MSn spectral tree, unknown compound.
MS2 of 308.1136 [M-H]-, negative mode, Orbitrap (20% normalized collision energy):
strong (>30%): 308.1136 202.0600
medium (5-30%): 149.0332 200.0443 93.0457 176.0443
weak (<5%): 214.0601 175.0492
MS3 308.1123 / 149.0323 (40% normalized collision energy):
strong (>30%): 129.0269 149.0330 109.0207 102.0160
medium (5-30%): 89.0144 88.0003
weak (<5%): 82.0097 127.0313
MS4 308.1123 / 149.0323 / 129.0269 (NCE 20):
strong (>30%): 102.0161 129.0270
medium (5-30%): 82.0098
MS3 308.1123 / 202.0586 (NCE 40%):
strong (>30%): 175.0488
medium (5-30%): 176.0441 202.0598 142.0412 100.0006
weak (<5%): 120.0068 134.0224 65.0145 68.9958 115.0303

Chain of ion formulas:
C14H13F3N5-, minus C9H9N3 gives C5H4F3N2-, minus FH gives C5H3F2N2-
C14H13F3N5-, minus C6H6N2 gives C8H7F3N3-
{"formula": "C14H14F3N5", "smiles": "Cc1nc(NC2CN(c3ccccn3)C2)cc(C(F)(F)F)n1", "name": "2-methyl-N-[1-(pyridin-2-yl)azetidin-3-yl]-6-(trifluoromethyl)pyrimidin-4-amine"}
